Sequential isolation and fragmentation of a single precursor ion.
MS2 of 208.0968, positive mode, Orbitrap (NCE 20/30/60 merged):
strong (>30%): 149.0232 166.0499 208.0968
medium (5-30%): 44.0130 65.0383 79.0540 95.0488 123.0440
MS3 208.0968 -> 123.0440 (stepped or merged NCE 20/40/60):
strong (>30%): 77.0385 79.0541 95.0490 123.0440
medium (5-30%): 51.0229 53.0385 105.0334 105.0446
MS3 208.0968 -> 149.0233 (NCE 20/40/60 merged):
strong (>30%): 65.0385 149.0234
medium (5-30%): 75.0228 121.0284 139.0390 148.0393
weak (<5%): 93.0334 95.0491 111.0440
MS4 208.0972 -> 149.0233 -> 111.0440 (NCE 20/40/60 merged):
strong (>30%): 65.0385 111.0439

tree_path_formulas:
C11H14NO3+ -(C4H7NO)-> C7H7O2+
C11H14NO3+ -(C3H9N)-> C8H5O3+
Q: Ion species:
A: [M+H]+
Q: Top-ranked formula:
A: C11H13NO3
Q: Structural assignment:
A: CC(C)NC(=O)c1ccc(C(=O)O)cc1
Q: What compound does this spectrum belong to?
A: N-Isopropylterephthalamic acid
